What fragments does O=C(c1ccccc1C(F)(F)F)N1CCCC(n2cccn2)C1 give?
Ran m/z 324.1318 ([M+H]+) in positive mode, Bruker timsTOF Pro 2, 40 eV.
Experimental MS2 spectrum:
Dominant: 173.0220 | Intermediate: 145.0267 236.0890 182.0421 | Minor: 256.0956
